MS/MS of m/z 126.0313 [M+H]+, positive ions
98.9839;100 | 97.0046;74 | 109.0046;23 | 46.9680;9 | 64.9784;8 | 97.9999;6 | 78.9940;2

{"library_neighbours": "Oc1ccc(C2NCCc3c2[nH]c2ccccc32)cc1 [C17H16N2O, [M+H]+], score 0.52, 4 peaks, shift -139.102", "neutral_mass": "125.0242", "formula": "C2H8NO3P", "fragments": "109.0046 C2H6O3P+; 97.0046 CH6O3P+; 64.9784 H2O2P+; 46.9680 OP+", "groups": "primary amine", "smiles": "NCCP(=O)(O)O", "name": "(2-Aminoethyl)phosphonic acid", "instrument": "Orbitrap ID-X", "collision_energy": "NCE 60%"}
